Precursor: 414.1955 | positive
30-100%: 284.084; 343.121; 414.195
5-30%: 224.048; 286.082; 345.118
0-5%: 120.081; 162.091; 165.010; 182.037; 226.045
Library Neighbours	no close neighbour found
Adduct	[M+H]+
Formula	C23H28ClN3O2
Precursor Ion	C23H29ClN3O2+
Fragments	343.121 C19H20ClN2O2+, 284.084 C17H15ClNO+, 224.048 C11H11ClNO2+, 165.010 C9H6ClO+
Groups	amide; tertiary amine; benzene ring; pyrrolidine; aryl chloride
Smiles	CC(=O)NC(CC(=O)NCC(c1ccccc1)N1CCCC1)c1ccc(Cl)cc1
Instrument	Bruker timsTOF Pro 2
Collision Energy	20 eV
Ccs	201.1
